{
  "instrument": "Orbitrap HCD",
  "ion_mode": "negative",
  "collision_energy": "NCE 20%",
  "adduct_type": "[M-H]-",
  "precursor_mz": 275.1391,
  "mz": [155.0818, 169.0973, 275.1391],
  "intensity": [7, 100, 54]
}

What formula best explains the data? C15H20N2O3. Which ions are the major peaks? 169.0973 C8H13N2O2-; 155.0818 C7H11N2O2-. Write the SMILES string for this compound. CC(C)CC1NC(=O)C(Cc2ccc(O)cc2)NC1=O. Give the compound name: cyclo(L-Tyr-L-Leu).
